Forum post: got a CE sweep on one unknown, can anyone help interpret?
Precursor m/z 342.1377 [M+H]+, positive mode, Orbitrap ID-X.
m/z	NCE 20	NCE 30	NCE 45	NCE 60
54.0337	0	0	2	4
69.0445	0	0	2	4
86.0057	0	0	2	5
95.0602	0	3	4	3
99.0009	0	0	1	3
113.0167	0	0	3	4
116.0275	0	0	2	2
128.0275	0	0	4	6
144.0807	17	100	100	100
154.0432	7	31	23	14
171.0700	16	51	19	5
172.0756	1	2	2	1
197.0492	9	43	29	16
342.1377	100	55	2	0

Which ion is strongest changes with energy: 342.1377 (C17H20N5OS+) at the low end, 144.0807 (C10H10N+) at the high end.
Question: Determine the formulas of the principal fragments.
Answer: 197.0492 C7H9N4OS+; 171.0700 C6H11N4S+; 154.0432 C6H8N3S+; 144.0807 C10H10N+
Question: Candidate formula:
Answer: C17H19N5OS
Question: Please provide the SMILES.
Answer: Cc1nnc(N2CC(NC(=O)Cc3cn(C)c4ccccc34)C2)s1
